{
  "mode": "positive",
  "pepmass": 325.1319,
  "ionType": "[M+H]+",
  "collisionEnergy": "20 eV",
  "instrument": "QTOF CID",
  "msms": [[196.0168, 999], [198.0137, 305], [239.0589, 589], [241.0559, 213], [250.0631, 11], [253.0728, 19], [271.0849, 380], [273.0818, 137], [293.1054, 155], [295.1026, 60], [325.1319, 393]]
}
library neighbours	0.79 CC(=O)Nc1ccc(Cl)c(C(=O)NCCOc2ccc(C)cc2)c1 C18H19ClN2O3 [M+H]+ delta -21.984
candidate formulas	C9H20F4N4O2S (+1.0 ppm), C16H21ClN2O3 (+1.7 ppm), C14H17FN4O4 (+3.8 ppm), C13H25ClN2O3S (-8.7 ppm); 49 CHNOPSFCl formulas within 10 ppm
formula	C16H21ClN2O3
precursor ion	C16H22ClN2O3+
fragments	293.1054 C15H18ClN2O2+, 271.0849 C12H16ClN2O3+, 239.0589 C11H12ClN2O2+, 196.0168 C9H7ClNO2+
groups	amide, methoxy, benzene ring, aryl chloride
smiles	C1CC1CN(CCOC)C(=O)c1cc(NC(C)=O)ccc1Cl
